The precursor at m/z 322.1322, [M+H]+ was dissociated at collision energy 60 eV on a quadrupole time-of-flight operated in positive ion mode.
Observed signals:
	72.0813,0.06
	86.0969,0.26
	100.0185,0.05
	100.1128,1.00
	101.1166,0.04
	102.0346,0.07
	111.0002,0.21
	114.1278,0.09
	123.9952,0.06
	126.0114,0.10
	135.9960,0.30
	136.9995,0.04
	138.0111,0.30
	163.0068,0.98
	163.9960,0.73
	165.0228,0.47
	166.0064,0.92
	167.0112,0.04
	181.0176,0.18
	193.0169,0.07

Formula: C16H20ClN3O2. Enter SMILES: CCCN(CCC)C(=O)Cn1cnc2ccc(Cl)cc2c1=O. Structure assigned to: 2-(6-chloro-4-oxo-3,4-dihydroquinazolin-3-yl)-N,N-dipropylacetamide.
